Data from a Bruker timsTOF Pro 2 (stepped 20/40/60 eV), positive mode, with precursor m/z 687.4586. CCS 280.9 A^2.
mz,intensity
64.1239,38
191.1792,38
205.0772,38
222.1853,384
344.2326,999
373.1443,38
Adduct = [2M+H]+
Formula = C20H29N3O2
Fragments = 344.2326 C20H30N3O2+; 222.1853 C14H24NO+
Smiles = O=C(CC1CCCCC1)NC1CCC(C(=O)Nc2cccnc2)CC1
